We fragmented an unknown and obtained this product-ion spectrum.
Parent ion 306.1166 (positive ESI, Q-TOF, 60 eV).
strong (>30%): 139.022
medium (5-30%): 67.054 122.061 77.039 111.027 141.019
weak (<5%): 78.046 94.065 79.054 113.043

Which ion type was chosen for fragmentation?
[M+H]+
What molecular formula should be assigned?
C16H19NO3S
Tentative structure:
COc1cc(C)c(NC(=O)c2cc(C)c(C)s2)cc1OC
